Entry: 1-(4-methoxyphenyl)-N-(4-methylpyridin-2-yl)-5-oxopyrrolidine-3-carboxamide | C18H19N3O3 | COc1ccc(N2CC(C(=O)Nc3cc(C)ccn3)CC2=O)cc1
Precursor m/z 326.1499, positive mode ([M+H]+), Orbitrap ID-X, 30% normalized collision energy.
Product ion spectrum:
136.0756 25 C8H10NO+
163.0865 26 C9H11N2O+
191.0814 100 C10H11N2O2+
203.0815 3 C11H11N2O2+
